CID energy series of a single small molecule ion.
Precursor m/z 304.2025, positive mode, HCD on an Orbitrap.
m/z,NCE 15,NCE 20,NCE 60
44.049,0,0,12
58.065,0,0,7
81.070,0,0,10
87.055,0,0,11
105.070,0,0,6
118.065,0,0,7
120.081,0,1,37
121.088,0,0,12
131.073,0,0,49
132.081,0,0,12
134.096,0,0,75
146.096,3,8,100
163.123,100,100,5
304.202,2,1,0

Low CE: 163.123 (C10H15N2+) most intense. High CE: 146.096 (C10H12N+) most intense.
adduct	[M+H]+
fragments	163.123 C10H15N2+, 146.096 C10H12N+, 134.096 C9H12N+, 132.081 C9H10N+, 131.073 C9H9N+, 121.088 C8H11N+, 120.081 C8H10N+, 87.055 C3H7N2O+
formula	C17H25N3O2
smiles	CN1CCN(C(=O)NC2CCC(O)CC2)Cc2ccccc21
